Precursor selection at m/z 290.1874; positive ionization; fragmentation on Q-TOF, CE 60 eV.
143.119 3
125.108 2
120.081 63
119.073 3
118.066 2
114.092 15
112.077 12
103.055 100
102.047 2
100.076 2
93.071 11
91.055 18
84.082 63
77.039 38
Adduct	[M+H]+
Formula	C16H23N3O2
Fragments	120.081 C8H10N+; 114.092 C6H12NO+; 112.077 C6H10NO+; 103.055 C8H7+; 93.071 C7H9+; 91.055 C7H7+; 84.082 C5H10N+; 77.039 C6H5+
Groups	amide; primary amine; benzene ring; piperidine
Smiles	CNC(=O)C1CCCN(C(=O)C(N)Cc2ccccc2)C1
